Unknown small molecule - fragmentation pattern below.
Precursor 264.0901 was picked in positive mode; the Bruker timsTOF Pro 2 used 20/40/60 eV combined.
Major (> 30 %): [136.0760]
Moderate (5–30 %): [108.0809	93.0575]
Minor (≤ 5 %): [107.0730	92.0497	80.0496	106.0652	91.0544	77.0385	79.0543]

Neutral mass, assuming [M+H]+: 264.0901 - 1.0073 = 263.0828 Da.
formula_candidates=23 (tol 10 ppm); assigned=C13H14ClN3O; error=+1.1 ppm; rdbe=8
Assign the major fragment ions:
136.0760 C8H10NO+, loss of C5H5ClN2
108.0809 C7H10N+, loss of C6H5ClN2O
107.0730 C7H9N+, loss of C6H6ClN2O
93.0575 C6H7N+, loss of C7H8ClN2O
92.0497 C6H6N+, loss of C7H9ClN2O
Each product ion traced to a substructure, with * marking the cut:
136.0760 *Cc1c(C)cc(C)[nH]c1=O
Pretty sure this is Cc1cc(C)c(CNc2ccc(Cl)cn2)c(=O)[nH]1 - formula checks out as C13H14ClN3O.
